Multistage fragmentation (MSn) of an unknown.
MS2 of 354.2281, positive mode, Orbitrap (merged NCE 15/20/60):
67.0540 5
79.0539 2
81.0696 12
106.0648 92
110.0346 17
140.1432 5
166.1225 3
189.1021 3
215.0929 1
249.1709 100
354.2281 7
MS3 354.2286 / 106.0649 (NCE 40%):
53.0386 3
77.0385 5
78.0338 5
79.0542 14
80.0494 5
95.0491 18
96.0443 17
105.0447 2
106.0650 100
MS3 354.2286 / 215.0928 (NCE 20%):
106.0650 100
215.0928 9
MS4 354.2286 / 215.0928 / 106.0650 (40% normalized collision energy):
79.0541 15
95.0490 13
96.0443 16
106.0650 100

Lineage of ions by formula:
C20H28N5O+, minus C13H20N4O gives C7H8N+
C20H28N5O+, minus C9H17N gives C11H11N4O+, minus C4H3N3O gives C7H8N+
Q: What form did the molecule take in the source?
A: [M+H]+
Q: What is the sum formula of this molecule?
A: C20H27N5O
Q: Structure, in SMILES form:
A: C12(CCC1)CN(C(=O)Nc1ccn(CCc3ccncc3)n1)CCC2C
